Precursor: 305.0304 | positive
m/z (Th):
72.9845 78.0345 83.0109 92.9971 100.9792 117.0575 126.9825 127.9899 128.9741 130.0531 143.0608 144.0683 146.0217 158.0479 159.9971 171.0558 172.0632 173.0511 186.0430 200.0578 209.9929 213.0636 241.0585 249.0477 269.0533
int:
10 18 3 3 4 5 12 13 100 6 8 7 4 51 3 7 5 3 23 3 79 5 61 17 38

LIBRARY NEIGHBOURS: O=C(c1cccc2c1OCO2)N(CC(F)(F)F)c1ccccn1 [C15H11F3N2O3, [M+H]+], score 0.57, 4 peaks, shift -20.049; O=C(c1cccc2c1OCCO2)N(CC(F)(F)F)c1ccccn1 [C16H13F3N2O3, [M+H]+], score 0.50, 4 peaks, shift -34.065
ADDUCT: [M+H]+
NEUTRAL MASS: 304.0226
FORMULA: C12H8ClF3N2O2
PRECURSOR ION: C12H9ClF3N2O2+
FRAGMENTS: 269.0533 C12H8F3N2O2+, 241.0585 C11H8F3N2O+, 209.9929 C7H4ClF3NO+, 158.0479 C9H6N2O+, 128.9741 C5H2ClO2+
RDBE: 8
SMILES: O=C(c1ccc(Cl)o1)N(CC(F)(F)F)c1ccccn1
INSTRUMENT: Bruker timsTOF Pro 2
COLLISION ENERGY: 40 eV
CCS: 155.7
